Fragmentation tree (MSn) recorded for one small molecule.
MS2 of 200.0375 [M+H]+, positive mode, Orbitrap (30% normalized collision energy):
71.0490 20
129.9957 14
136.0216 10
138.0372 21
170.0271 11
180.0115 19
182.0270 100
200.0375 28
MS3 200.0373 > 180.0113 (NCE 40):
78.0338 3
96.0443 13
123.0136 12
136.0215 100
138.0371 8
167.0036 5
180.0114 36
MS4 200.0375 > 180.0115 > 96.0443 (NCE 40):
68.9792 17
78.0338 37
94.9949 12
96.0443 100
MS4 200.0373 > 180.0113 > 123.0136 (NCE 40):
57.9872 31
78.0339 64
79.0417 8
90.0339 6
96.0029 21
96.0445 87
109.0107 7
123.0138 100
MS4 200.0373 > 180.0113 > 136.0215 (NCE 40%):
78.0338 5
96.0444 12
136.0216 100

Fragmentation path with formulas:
C8H10NO3S+ -(H4O)-> C8H6NO2S+ -(C2HO2)-> C6H5NS+
C8H10NO3S+ -(H4O)-> C8H6NO2S+ -(CO2)-> C7H6NS+
- What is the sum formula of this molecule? C8H9NO3S
- Structure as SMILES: c1nc(C2CCCO2)sc1C(=O)O
